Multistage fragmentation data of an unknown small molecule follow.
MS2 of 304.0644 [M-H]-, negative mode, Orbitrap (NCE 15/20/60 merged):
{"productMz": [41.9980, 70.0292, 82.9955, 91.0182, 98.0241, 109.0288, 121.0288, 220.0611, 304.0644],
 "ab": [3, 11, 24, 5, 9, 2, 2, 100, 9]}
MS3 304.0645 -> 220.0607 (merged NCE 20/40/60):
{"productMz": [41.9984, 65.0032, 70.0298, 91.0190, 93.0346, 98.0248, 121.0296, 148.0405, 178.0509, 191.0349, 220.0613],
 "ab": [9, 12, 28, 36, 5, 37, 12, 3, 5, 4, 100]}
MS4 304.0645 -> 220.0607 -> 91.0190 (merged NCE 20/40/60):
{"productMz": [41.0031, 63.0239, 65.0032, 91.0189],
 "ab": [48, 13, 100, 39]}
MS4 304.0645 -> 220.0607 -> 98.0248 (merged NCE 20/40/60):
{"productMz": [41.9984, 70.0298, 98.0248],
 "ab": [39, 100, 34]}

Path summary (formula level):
C15H14NO4S- -(C4H4S)-> C11H10NO4- -(C5H7NO3)-> C6H3O-
C15H14NO4S- -(C4H4S)-> C11H10NO4- -(C7H6O2)-> C4H4NO2-
1. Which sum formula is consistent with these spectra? C15H15NO4S
2. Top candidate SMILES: C1Oc2ccc(C(=O)NCC(C)(O)c3cccs3)cc2O1
